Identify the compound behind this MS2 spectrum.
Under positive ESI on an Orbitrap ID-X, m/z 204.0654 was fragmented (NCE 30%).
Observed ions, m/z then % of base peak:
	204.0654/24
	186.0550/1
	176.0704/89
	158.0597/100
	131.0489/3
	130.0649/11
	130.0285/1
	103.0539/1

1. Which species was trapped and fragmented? [M+H]+
2. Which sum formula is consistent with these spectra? C11H9NO3
3. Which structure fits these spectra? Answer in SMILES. C(=O)(O)c1[nH]c(=O)c2ccccc2c1C
